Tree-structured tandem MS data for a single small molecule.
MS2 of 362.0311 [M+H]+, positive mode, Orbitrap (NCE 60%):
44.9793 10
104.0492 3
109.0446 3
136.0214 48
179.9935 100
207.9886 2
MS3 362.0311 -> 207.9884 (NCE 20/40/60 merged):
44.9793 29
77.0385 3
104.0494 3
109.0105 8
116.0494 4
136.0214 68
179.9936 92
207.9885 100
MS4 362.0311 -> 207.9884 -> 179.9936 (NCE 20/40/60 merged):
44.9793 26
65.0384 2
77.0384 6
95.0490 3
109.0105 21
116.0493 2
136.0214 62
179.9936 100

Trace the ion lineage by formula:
C17H13FNO3S2+ -(C8H7FO2)-> C9H6NOS2+ -(CO)-> C8H6NS2+
formula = C17H12FNO3S2
smiles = O=C(CSc1nc2ccccc2s1)OCC(=O)c1ccc(F)cc1
